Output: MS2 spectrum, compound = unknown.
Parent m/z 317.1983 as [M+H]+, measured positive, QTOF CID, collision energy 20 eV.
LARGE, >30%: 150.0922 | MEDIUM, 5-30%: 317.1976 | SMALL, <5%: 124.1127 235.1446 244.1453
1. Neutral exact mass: 316.1899
2. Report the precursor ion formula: C17H25N4O2+
3. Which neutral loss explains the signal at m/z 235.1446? C4H6N2
4. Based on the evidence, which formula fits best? C17H24N4O2
5. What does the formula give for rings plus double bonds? 8
6. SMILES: c1(C)cc(C(=O)NC2CCOC2c2ccnn2C)c(C)n1CC
